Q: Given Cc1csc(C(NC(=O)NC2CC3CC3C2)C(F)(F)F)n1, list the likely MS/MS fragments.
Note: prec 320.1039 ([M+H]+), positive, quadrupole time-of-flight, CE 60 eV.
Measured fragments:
+++ [30-100%]: 136.037,180.009 [C6H5F3NS+]
++ [5-30%]: 70.996,72.004,79.055,81.070 [C6H9+],130.013
+ [0-5%]: 77.039,95.011,100.022 [C4H6NS+],160.003 [C6H4F2NS+]
Collision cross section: 167.3
